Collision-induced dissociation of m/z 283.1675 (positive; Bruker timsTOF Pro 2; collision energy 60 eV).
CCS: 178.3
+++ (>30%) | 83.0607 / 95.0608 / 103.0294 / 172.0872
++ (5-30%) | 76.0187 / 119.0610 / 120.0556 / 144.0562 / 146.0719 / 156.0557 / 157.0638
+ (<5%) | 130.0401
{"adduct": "[M+H]+", "formula": "C15H18N6", "fragments": "172.0872 C10H10N3+; 157.0638 C9H7N3+; 156.0557 C9H6N3+; 146.0719 C8H8N3+; 144.0562 C8H6N3+; 103.0294 C6H3N2+; 95.0608 C5H7N2+; 83.0607 C4H7N2+", "smiles": "Cn1cncc1CN1CCN(c2ccc(C#N)cn2)CC1"}
